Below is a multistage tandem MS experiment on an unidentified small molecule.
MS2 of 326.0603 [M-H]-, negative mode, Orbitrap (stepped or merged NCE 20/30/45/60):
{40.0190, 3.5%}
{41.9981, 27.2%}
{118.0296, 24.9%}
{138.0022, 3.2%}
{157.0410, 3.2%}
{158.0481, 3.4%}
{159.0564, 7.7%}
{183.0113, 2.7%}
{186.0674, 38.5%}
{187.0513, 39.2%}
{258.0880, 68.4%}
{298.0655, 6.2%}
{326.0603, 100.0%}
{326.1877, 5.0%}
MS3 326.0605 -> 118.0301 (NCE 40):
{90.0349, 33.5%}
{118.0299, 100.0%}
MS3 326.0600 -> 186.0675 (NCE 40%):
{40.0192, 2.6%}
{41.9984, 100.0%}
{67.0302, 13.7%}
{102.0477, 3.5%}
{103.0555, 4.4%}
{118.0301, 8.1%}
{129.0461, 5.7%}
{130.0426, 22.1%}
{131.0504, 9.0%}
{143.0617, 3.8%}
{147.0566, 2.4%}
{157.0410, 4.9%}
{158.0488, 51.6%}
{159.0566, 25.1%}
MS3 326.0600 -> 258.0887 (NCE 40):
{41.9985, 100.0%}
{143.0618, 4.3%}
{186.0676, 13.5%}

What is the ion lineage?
C16H12N3O3S- -(C6H4O2S)-> C10H8N3O-
What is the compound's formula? C16H13N3O3S. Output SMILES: O=C(NCc1ccsc1)c1cc(-c2ccc3c(c2)OCO3)n[nH]1.
